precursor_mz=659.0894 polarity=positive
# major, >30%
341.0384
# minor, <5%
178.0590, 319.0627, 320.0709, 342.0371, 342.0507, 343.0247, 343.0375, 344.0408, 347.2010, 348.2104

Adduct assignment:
[2M+Na]+
Give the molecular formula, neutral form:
C15H14N2O2S2
MS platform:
Bruker timsTOF Pro 2
CE:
60 eV
CCS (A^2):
252.6
